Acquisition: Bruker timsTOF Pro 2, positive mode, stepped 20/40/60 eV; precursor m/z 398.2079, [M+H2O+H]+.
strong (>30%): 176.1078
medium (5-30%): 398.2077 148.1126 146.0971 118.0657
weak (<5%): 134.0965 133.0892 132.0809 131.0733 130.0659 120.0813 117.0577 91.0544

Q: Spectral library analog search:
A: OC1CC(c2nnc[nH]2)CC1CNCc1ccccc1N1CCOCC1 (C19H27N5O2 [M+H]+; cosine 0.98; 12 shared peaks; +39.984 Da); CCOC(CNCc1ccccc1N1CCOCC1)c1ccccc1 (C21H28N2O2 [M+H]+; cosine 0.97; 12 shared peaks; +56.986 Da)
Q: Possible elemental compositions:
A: C22H25N3O3 (+1.2 ppm), C22H25F4N (-5.9 ppm), C18H31ClFNO4 (-6.6 ppm); 58 CHNOPSFCl formulas within 10 ppm
Q: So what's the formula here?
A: C22H25N3O3
Q: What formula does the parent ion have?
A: C22H28N3O4+
Q: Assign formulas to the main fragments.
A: 176.1078 C11H14NO+, 148.1126 C10H14N+, 146.0971 C10H12N+, 120.0813 C8H10N+, 118.0657 C8H8N+
Q: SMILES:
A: CN(CCN1C(=O)c2ccccc2C1=O)Cc1ccccc1N1CCOCC1
